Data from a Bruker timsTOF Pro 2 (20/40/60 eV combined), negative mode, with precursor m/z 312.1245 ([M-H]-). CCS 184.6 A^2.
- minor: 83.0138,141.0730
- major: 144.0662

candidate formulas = C18H19NO4 (+1.2 ppm), C19H20FNS (+5.5 ppm), C11H24NO7P (+8.7 ppm); 37 CHNOPSFCl formulas within 10 ppm
formula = C18H19NO4
rdbe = 10
smiles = O=C(O)CC1COCCN1C(=O)Cc1ccc2ccccc2c1
